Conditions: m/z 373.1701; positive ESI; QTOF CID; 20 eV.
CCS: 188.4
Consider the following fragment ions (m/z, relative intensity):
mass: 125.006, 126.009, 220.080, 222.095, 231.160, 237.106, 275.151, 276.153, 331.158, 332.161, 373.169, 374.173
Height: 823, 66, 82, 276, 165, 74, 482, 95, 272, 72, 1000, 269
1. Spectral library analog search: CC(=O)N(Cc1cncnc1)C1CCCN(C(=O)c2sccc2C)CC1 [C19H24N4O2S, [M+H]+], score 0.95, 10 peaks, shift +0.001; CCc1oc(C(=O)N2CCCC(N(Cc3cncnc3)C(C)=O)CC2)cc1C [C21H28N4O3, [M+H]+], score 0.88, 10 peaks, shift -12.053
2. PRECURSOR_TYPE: [M+H]+
3. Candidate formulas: C16H31ClFO4P (-1.2 ppm), C19H30ClO3P (+1.9 ppm), C19H24N4O2S (+2.2 ppm); 83 CHNOPSFCl formulas within 10 ppm
4. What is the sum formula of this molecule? C19H24N4O2S
5. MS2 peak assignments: 331.158 C17H23N4OS+, 275.151 C14H19N4O2+, 231.160 C13H19N4+, 222.095 C12H16NOS+, 125.006 C6H5OS+
6. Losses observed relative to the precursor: C2H2O (ketene) to 331.158
7. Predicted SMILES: CC(=O)N(Cc1cncnc1)C1CCCN(C(=O)c2ccc(C)s2)CC1
